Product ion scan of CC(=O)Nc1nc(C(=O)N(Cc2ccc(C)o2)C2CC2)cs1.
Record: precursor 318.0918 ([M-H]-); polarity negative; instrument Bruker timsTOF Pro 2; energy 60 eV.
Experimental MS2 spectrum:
+++, over 30%	70.984 83.026 125.989 [C4H2N2OS-]
++, 5 to 30%	65.014 97.993 99.001 [C3H3N2S-] 134.061 [C8H8NO-] 153.011
Collision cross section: 180.3
